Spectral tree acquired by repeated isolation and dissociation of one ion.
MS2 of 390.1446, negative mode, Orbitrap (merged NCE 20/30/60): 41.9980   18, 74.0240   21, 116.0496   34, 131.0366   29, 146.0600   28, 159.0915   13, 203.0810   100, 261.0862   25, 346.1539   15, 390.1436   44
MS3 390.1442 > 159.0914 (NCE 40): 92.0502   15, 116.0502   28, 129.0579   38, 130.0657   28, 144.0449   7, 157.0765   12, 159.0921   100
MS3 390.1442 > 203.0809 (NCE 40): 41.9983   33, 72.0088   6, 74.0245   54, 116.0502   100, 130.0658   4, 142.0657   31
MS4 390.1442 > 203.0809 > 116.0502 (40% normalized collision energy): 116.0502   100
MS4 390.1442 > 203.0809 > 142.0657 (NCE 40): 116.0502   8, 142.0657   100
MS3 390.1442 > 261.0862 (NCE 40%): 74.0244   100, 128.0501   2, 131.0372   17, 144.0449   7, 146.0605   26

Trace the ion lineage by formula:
C22H20N3O4- -(C9H7N)-> C13H13N2O4-
{"adduct": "[M-H]-", "formula": "C22H21N3O4", "smiles": "COc1ccc2c(ccn2CC(=O)NC(Cc2c[nH]c3ccccc23)C(=O)O)c1"}
